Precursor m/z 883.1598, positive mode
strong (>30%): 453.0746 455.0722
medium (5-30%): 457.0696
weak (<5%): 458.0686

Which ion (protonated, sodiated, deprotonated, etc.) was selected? [2M+Na]+
Exact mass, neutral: 430.0851
Deduce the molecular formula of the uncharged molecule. C22H20Cl2N2O3
Precursor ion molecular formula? C44H40Cl4N4NaO6+
Which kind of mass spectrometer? Bruker timsTOF Pro 2
Which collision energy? 20/40/60 eV combined
CCS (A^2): 281.1
